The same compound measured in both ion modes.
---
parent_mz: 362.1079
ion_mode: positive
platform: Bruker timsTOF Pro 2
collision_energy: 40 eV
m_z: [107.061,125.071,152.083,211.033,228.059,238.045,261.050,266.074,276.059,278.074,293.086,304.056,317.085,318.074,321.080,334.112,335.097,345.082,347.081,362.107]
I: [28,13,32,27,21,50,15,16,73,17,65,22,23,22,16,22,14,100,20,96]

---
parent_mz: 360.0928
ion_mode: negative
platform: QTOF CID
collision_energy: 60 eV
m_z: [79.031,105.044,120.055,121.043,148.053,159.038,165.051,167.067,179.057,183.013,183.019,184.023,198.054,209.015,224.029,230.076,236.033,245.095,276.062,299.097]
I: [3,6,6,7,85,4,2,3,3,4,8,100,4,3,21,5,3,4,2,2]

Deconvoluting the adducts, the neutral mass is 361.1006 from 362.1079 as [M+H]+, 361.1001 from 360.0928 as [M-H]-.
Formula: C19H15N5OS
Fragments: from the [M-H]- precursor, 224.029 C12H6N3S-, 148.053 C7H6N3O-
Smiles: Cc1nc(O)c2c(n1)CN(c1ncnc3scc(-c4ccccc4)c13)C2
